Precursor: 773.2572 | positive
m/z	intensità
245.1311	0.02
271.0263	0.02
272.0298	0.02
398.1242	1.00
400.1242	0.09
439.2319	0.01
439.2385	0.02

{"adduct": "[2M+Na]+", "formula": "C19H22ClN3O3", "rdbe": "10", "smiles": "Cc1onc(-c2ccccc2Cl)c1C(=O)NCC(=O)NC1CCCCC1", "instrument": "Bruker timsTOF Pro 2", "collision_energy": "60 eV", "ccs": "272.2"}
